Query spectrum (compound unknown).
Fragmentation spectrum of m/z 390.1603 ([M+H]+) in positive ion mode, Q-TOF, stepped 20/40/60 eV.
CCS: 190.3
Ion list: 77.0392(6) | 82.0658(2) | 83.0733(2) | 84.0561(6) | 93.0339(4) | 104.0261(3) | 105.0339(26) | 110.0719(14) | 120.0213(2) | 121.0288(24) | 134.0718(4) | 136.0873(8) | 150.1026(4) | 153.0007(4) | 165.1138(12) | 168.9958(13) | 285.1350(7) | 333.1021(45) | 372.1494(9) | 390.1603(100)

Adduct [M+H]+ -> M = 390.1603 - 1.0073 = 389.1530 Da
10 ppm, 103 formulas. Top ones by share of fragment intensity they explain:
C16H28N3O4PS -2.0 ppm, 100%
C18H23N5O3S +2.2 ppm, 100%
C17H28ClN3O3S -2.5 ppm, 100%
Equally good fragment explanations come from C18H23N5O3S and C16H28N3O4PS. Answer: C18H23N5O3S, with +2.2 ppm error and RDBE 10.
Identify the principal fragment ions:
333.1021 C15H17N4O3S+, loss of C3H7N
168.9958 C7H5O3S+, loss of C11H19N5
165.1138 C8H13N4+, loss of C10H11NO3S
110.0719 C5H8N3+, loss of C13H16N2O3S
105.0339 C7H5O+, loss of C11H19N5O2S; benzoyl
Result: N-cyclopropyl-3-{[3-(4-methyl-4H-1,2,4-triazol-3-yl)piperidin-1-yl]sulfonyl}benzamide | C18H23N5O3S | Cn1cnnc1C1CCCN(S(=O)(=O)c2cccc(C(=O)NC3CC3)c2)C1
